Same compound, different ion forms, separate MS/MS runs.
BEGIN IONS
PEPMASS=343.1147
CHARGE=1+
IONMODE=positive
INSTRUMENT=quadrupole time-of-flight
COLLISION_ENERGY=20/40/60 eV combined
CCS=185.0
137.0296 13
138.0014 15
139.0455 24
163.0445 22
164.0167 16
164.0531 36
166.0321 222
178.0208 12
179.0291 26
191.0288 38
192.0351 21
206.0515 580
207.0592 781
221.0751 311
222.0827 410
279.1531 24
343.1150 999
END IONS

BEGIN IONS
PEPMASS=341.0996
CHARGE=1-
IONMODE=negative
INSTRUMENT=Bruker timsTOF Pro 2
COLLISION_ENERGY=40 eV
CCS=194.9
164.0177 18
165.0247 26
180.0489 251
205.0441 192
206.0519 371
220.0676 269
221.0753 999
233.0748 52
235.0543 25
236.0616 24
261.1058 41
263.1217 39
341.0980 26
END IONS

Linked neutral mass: 342.1074 from 343.1147 as [M+H]+, 342.1069 from 341.0996 as [M-H]-
formula	C15H22N2O3S2
fragments	from the [M-H]- precursor, 221.0753 C11H13N2OS-; 220.0676 C11H12N2OS-; 206.0519 C10H10N2OS-; 205.0441 C10H9N2OS-
smiles	CCCCS(=O)(=O)Cc1nc2sc(C(C)(C)C)cc2c(=O)[nH]1
